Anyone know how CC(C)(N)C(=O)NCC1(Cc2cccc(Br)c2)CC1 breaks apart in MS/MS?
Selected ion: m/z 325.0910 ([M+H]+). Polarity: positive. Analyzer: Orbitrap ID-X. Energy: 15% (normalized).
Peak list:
(58.0651, 1.00) C3H8N+
(144.0934, 0.11) C11H12+
(223.0118, 0.25) C11H12Br+
(240.0382, 0.05) C11H15BrN+
(268.0332, 0.57) C12H15BrNO+
(280.0697, 0.03) C14H19BrN+
(325.0908, 0.21) C15H22BrN2O+
